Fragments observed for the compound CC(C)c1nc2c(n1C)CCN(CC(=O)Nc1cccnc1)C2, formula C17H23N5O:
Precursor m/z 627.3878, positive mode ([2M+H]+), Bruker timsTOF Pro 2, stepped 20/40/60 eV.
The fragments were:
s (>30%): 151.1228 / 314.1988
w (<5%): 107.0606 / 125.1090 / 152.1191
Ion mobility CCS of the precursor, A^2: 253.4
